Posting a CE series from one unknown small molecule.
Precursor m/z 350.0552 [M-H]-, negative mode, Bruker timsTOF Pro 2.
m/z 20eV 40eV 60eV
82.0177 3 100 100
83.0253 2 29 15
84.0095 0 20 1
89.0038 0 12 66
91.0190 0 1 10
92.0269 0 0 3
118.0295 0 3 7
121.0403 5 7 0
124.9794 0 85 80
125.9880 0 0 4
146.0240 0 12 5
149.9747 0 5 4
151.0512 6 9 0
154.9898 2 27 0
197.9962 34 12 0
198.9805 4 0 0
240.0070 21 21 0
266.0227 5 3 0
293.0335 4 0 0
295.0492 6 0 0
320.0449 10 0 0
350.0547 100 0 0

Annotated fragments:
320.0449 C14H11ClN3O4-; 240.0070 C10H7ClNO4-; 197.9962 C8H5ClNO3-; 154.9898 C7H4ClO2-; 146.0240 C8H4NO2-; 124.9794 C6H2ClO-; 89.0038 C6HO-; 84.0095 C3H2NO2-
What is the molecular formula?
C15H14ClN3O5
Structure, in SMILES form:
O=C(NC1COCC1Oc1cn[nH]c1)c1cc(Cl)c2c(c1)OCO2
